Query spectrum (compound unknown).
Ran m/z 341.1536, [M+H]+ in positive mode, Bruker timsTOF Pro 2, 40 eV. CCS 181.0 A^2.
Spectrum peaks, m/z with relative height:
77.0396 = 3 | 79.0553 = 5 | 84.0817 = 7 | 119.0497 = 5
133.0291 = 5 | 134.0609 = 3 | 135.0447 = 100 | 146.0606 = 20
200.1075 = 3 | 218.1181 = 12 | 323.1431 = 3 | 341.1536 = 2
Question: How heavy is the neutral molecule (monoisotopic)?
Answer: 340.1457
Question: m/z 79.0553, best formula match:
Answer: C6H7+
Question: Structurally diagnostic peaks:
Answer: 84.0817 = tetrahydropyridinium (piperidine type), 77.0396 = phenyl
Question: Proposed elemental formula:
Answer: C16H24N2O4S
Question: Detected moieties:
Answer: carboxylic acid, tertiary amine, sulfonamide, benzene ring, piperidine
Question: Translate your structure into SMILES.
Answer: CCCS(=O)(=O)NC1CCN(Cc2ccccc2C(=O)O)CC1
